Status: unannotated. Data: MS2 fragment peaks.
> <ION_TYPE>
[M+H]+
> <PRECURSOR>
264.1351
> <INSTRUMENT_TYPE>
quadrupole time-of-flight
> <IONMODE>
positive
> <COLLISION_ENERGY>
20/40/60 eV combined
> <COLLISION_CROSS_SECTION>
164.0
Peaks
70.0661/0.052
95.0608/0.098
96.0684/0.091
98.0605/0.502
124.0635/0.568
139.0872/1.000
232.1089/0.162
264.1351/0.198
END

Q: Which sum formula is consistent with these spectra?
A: C13H17N3O3
Q: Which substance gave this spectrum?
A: (2R)-N-(2-methoxy-5-methylpyridin-3-yl)-6-oxopiperidine-2-carboxamide
Q: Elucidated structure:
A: N1C(=O)CCCC1C(=O)Nc1cc(C)cnc1OC
